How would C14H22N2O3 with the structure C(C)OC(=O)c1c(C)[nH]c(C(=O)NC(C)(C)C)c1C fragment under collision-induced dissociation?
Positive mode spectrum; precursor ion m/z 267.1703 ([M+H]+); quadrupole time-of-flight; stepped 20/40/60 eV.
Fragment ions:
m/z	relative abundance	Ion
94.0652	106	C6H8N+
96.0810	117	C6H10N+
120.0445	114	C7H6NO+
122.0605	131	C7H8NO+
148.0394	113	C8H6NO2+
166.0506	657	C8H8NO3+
194.0818	548	C10H12NO3+
211.1086	999	C10H15N2O3+
Collision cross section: 165.5
